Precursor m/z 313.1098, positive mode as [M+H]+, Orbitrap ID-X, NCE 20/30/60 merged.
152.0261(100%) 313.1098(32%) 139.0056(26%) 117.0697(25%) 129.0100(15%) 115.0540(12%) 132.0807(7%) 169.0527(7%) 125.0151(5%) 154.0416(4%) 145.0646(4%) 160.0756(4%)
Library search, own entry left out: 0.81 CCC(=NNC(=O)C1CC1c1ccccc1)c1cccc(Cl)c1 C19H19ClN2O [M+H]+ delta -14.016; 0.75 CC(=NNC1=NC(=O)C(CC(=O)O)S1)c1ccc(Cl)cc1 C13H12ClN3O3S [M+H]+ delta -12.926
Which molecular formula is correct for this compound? C18H17ClN2O
Fragment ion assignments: 152.0261 C8H7ClN+; 117.0697 C9H9+; 115.0540 C9H7+
Propose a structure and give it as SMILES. c1ccc(Cl)c(C(C)=NNC(=O)C2CC2c2ccccc2)c1
